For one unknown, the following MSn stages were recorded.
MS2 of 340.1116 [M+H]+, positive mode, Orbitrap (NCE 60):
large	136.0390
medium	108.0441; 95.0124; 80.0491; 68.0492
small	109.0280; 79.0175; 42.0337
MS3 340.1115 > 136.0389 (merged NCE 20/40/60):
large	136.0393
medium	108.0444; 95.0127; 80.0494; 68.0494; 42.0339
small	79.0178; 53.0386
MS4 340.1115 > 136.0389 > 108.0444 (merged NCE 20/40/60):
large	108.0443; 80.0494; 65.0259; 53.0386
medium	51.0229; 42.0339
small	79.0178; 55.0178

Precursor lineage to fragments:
C18H18N3O2S+ -(C11H12N2S)-> C7H6NO2+ -(CO)-> C6H6NO+
So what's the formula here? C18H17N3O2S
Suggested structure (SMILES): Cc1ccc(-c2nc(NC(=O)c3ccc(=O)n(C)c3)sc2C)cc1
